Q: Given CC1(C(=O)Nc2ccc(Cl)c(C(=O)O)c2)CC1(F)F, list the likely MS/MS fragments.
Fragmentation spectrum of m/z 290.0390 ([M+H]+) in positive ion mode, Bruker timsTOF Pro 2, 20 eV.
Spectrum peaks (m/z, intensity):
* mz=242.038 int=100 C11H10ClFNO2+
* mz=272.029 int=80 C12H9ClF2NO2+
* mz=270.033 int=56 C12H10ClFNO3+
* mz=222.032 int=29 C11H9ClNO2+
* mz=182.001 int=26 C8H5ClNO2+
* mz=290.038 int=15 C12H11ClF2NO3+
